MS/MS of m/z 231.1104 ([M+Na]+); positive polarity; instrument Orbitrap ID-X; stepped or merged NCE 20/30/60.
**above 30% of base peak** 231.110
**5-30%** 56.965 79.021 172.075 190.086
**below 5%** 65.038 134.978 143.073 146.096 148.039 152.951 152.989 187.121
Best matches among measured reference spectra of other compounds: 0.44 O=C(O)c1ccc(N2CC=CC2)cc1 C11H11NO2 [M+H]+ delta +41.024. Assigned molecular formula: C11H16N2O2. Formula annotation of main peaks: 190.086 C11H12NO2+, 187.121 C10H16N2Na+, 172.075 C11H10NO+, 148.039 C8H6NO2+. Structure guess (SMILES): Cc1cc(C(=O)O)nn1C1CCCCC1.
